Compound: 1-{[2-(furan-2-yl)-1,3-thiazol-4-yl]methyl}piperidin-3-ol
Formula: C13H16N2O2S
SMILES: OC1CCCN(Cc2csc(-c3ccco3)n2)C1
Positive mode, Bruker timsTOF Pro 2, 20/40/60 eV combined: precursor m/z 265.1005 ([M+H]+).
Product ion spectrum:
70.995 (251) | 94.029 (66) | 114.091 (40) C6H12NO+ | 136.022 (35) C7H6NS+ | 164.017 (999) C8H6NOS+ | 166.016 (68) | 247.091 (124) C13H15N2OS+ | 265.101 (733) C13H17N2O2S+
CCS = 158.8
